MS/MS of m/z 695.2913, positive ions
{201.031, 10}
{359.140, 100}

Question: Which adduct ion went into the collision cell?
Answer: [2M+Na]+
Question: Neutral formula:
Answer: C17H24N2O3S
Question: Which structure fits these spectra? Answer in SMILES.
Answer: N(C)(C)S(=O)(=O)CC(=O)N1CC2CCCCC21c1ccccc1
Question: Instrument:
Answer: Bruker timsTOF Pro 2
Question: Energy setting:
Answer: 20/40/60 eV combined
Question: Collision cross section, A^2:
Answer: 256.8
